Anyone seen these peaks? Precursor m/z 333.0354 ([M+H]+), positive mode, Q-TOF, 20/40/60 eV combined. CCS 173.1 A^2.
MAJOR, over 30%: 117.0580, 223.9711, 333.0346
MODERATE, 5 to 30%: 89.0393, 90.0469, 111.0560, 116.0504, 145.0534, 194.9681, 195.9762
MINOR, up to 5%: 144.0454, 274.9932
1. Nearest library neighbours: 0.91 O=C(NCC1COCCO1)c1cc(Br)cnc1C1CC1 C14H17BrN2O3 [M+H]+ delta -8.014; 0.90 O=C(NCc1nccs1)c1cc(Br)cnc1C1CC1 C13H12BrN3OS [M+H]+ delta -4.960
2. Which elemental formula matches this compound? C14H13BrN4O
3. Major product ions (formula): 223.9711 C9H7BrNO+; 195.9762 C8H7BrN+; 117.0580 C8H7N+
4. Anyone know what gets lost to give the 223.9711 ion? C5H7N3
5. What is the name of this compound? 5-bromo-2-cyclopropyl-N-(2-methylpyrimidin-4-yl)pyridine-3-carboxamide
6. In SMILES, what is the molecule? Cc1nccc(NC(=O)c2cc(Br)cnc2C2CC2)n1
